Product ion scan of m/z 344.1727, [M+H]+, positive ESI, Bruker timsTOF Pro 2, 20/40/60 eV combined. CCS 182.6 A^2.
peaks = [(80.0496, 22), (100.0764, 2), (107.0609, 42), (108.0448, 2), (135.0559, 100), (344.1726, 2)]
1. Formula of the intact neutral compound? C17H21N5O3
2. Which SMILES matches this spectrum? CC1OCCN(C(=O)c2c[nH]nc2C2CC2)C1c1nc(C2CC2)no1
